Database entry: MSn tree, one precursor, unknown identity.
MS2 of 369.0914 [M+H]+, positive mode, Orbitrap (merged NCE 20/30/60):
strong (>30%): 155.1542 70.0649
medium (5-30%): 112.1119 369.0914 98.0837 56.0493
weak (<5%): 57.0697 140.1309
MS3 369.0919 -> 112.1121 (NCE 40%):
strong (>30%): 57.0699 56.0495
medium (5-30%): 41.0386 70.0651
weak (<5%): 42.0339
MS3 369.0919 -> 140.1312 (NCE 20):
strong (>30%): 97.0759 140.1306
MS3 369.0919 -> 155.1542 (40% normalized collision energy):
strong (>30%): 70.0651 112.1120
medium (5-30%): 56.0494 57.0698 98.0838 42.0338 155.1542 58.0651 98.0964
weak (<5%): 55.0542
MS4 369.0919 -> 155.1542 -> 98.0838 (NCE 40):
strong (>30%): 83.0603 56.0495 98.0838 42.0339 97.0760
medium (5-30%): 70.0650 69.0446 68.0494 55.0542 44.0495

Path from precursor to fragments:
C15H22BrN4O2+ -(C8H8BrN3O2)-> C7H14N+
C15H22BrN4O2+ -(C7H6BrN2O2)-> C8H16N2+
C15H22BrN4O2+ -(C6H3BrN2O2)-> C9H19N2+ -(C4H9)-> C5H10N2+
Formula: C15H21BrN4O2
Smiles: CC(C)CN1CCN(Cc2nnc(-c3ccc(Br)o3)o2)CC1
